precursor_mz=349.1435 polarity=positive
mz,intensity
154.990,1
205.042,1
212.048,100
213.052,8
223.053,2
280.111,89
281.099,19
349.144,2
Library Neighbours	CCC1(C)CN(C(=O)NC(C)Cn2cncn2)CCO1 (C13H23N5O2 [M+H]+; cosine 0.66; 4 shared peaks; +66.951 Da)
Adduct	[M+H]+
Formula	C17H21ClN4O2
Groups	amide, benzene ring, aryl chloride
Smiles	CC(Cn1cncn1)NC(=O)c1cc(Cl)ccc1OC1CCCC1
Instrument	Bruker timsTOF Pro 2
Collision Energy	20 eV
Ccs	187.0
